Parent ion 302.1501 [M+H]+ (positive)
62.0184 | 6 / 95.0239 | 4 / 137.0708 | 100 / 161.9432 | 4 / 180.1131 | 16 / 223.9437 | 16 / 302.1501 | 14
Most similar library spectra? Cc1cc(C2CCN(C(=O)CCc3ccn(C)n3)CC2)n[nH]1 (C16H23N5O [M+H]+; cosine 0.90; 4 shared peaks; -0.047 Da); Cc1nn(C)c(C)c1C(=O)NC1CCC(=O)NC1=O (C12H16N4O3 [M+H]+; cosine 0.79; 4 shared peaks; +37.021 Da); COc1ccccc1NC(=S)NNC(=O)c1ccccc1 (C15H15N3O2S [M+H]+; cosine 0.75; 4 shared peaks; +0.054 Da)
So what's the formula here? C16H19N3O3
Q: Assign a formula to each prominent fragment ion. 180.1131 C9H14N3O+, 137.0708 C7H9N2O+, 95.0239 C4H3N2O+
Identity: 4-[1-(propan-2-yl)-1H-pyrazole-4-carbonyl]-2,3,4,5-tetrahydro-1,4-benzoxazepin-8-ol
Annotation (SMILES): CC(C)n1cc(C(=O)N2CCOc3cc(O)ccc3C2)cn1
Instrument: Orbitrap ID-X
CE: NCE 20%
